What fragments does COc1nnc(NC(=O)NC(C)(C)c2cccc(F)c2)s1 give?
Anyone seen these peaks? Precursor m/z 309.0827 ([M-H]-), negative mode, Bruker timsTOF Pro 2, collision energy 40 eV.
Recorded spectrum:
Large, > 30 %: 130.0087 114.9848 97.9824 [C2N3S-] 66.0106. Medium, 5–30 %: 72.9869 [CHN2S-].
CCS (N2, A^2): 184.4
